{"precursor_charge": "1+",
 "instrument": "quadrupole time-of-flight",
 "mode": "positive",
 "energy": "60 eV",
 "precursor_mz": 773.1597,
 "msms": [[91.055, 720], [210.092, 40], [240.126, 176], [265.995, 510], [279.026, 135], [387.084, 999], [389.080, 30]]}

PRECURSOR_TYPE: [2M+H]+
Mass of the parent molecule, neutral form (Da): 386.0759
Deduce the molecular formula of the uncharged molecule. C19H18N2O3S2
Which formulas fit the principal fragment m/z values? 265.995 C11H8NO3S2+; 210.092 C14H12NO+; 91.055 C7H7+
Peaks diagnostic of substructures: 91.055 = benzyl/tropylium
Annotation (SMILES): CN(Cc1ccccc1)C(=O)c1ccc(NS(=O)(=O)c2cccs2)cc1
